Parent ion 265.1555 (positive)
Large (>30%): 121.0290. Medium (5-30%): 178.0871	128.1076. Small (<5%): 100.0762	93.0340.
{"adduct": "[M+H]+", "neutral_mass": "264.1474", "formula": "C14H20N2O3", "precursor_ion": "C14H21N2O3+", "fragments": "178.0871 C10H12NO2+; 128.1076 C7H14NO+; 121.0290 C7H5O2+", "smiles": "O=C(NCCCN1CCOCC1)c1ccccc1O", "instrument": "Bruker timsTOF Pro 2", "collision_energy": "40 eV", "ccs": "159.2"}
